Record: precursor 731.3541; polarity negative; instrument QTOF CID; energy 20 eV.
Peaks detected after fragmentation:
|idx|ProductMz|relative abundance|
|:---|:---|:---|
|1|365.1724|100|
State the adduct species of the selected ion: [2M-H]-. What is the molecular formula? C19H22N6O2.
